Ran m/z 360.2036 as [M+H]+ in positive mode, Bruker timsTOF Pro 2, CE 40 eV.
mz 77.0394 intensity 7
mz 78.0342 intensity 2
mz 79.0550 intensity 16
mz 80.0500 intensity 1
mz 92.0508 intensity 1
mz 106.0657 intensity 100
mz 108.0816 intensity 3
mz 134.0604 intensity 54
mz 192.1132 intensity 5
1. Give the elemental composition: C18H25N5O3
2. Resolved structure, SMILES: Cn1nc(C2CC(O)C(CNC(=O)c3cccn3C3CC3)C2)n(C)c1=O
